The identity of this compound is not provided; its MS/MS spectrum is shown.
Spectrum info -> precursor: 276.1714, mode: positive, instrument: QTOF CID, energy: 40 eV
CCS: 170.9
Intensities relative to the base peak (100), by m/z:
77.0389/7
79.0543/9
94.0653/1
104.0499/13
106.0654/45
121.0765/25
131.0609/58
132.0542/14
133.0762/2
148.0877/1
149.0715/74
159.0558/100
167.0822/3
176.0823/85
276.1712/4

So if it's [M+H]+, the molecule itself is 276.1714 - 1.0073 = 275.1641 Da.
Mass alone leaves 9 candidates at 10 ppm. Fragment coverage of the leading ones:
C8H21N9S +0.2 ppm, 20%
C12H22FN3O3 -1.4 ppm, 2%
C15H21N3O2 +2.7 ppm, 97%
C10H22ClN7 +5.8 ppm, 2%
C8H18FN9O +8.3 ppm, 62%
Consensus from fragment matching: C15H21N3O2 (+2.7 ppm error, RDBE 7).
Explaining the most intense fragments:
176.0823 C9H10N3O+, loss of C6H12O
159.0558 C9H7N2O+, loss of C6H15NO
132.0542 C7H6N3+, loss of C8H16O2
131.0609 C8H7N2+, loss of C7H15NO2
106.0654 C7H8N+, loss of C8H14N2O2
79.0543 C6H7+, loss of C9H15N3O2
Portions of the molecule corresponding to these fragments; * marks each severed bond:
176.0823 *NC(=O)c1ccc2cncn2c1C
159.0558 *C(=O)c1ccc2cncn2c1C
131.0609 *c1ccc2cncn2c1C
It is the C15H21N3O2 compound drawn as CCC(C)(CCO)NC(=O)c1ccc2cncn2c1C.
